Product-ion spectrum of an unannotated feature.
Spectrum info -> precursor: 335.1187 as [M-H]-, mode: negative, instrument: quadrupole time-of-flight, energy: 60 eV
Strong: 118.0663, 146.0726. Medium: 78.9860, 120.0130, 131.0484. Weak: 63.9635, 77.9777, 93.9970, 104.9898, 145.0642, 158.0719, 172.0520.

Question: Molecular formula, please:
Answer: C15H20N4O3S
Question: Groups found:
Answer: amide; sulfonamide; benzene ring; piperidine; pyrazole
Question: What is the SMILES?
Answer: Cc1n[nH]c2cc(NC(=O)C3CCCN(S(C)(=O)=O)C3)ccc12
